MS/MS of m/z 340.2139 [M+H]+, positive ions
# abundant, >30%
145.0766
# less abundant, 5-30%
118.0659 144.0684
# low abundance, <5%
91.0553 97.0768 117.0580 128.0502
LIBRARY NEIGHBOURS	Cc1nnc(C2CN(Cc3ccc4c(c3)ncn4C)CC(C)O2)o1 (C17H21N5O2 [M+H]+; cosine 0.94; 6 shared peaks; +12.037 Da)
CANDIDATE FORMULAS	C16H34FNOS2 (+0.1 ppm), C19H25N5O (+2.1 ppm), C18H30ClN3O (-3.3 ppm), C16H35ClNO2P (-8.2 ppm); 21 CHNOPSFCl formulas within 10 ppm
FORMULA	C19H25N5O
PRECURSOR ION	C19H26N5O+
FRAGMENTS	145.0766 C9H9N2+, 144.0684 C9H8N2+, 118.0659 C8H8N+
RDBE	10
SMILES	c1(C2CC(OC)CN2Cc2ccc3c(c2)ncn3C)nc(C)c(C)[nH]1
NAME	5-{[(2S,4R)-2-(4,5-dimethyl-1H-imidazol-2-yl)-4-methoxypyrrolidin-1-yl]methyl}-1-methyl-1H-1,3-benzodiazole
INSTRUMENT	Bruker timsTOF Pro 2
COLLISION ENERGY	60 eV
CCS	256.8
